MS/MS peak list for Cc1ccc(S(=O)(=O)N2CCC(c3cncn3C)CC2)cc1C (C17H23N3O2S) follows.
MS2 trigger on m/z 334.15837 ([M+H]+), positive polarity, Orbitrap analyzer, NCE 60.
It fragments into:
strong (>30%): 109.07571 [C6H9N2+] 110.08353 [C6H10N2+] 123.09137 [C7H11N2+]
medium (5-30%): 96.06785 [C5H8N2+] 105.06958 [C8H9+] 133.07581 [C8H9N2+] 137.10713 [C8H13N2+] 164.11818 [C9H14N3+]
